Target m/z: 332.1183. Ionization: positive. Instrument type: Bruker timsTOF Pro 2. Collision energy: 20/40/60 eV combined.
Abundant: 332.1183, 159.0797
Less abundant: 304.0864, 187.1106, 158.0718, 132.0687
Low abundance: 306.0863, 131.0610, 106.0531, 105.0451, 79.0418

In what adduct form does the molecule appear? [M+H]+. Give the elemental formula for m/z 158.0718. C9H8N3+. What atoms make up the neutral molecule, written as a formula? C15H17N5O2S. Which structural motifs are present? aniline nitrogen, sulfonamide, benzene ring, imidazole, pyrazole. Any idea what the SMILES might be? Cn1cc(S(=O)(=O)Nc2ccc3[nH]c(C4CCC4)nc3c2)cn1. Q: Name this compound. N-(2-cyclobutyl-1H-1,3-benzodiazol-5-yl)-1-methyl-1H-pyrazole-4-sulfonamide.
